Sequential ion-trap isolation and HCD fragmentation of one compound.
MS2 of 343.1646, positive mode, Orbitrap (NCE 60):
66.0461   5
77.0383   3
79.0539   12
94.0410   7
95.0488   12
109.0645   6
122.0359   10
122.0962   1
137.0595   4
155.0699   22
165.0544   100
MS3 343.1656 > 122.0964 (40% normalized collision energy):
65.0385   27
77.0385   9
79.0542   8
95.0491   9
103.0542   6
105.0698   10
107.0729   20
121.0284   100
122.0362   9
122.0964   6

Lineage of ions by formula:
C19H23N2O4+ -(C11H11NO4)-> C8H12N+
{"adduct": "[M+H]+", "formula": "C19H22N2O4", "smiles": "COc1ccc(C(=O)NCC(=O)Nc2cc(C)cc(C)c2)cc1OC"}
